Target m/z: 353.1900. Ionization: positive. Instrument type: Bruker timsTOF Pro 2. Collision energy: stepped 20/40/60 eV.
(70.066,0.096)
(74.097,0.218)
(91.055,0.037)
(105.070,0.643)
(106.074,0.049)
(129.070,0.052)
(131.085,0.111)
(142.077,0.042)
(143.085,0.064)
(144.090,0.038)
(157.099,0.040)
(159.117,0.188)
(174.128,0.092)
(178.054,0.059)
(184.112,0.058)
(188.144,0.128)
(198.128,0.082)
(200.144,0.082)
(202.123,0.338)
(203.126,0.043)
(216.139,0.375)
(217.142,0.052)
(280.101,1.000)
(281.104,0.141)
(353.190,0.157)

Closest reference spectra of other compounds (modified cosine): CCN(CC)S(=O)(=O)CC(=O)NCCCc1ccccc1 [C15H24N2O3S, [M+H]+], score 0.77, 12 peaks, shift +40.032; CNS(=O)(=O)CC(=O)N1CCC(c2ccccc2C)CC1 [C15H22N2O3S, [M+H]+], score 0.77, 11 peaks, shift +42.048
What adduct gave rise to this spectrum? [M+H]+
State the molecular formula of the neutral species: C18H28N2O3S
Which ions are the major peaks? 280.101 C14H18NO3S+, 216.139 C14H18NO+, 202.123 C13H16NO+, 188.144 C13H18N+, 159.117 C12H15+, 131.085 C10H11+, 105.070 C8H9+, 74.097 C4H12N+
Name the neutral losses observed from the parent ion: C4H11N (diethylamine) to 280.101
Anyone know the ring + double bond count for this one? 6
Proposed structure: CCN(CC)S(=O)(=O)CC(=O)N1CCCC1Cc1ccc(C)cc1
